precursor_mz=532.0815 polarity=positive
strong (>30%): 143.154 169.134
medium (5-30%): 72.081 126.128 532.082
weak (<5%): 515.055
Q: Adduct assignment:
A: [M+H]+
Q: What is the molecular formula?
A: C20H24BrF2N5O3S
Q: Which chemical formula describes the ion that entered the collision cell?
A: C20H25BrF2N5O3S+
Q: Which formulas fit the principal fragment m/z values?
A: 169.134 C9H17N2O+, 143.154 C8H19N2+, 126.128 C8H16N+, 72.081 C4H10N+
Q: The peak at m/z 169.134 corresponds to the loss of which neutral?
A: C11H8BrF2N3O2S
Q: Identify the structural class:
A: Azoles / Thiazoles
Q: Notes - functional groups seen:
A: amide; tertiary amine; urea; benzene ring; pyrrolidine; aryl fluoride; aryl bromide
Q: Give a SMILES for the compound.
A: NC(=O)c1c(OCc2c(F)cc(Br)cc2F)nsc1NC(=O)NCCCCN1CCCC1
Q: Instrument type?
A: Orbitrap ID-X
Q: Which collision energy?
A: 20% (normalized)
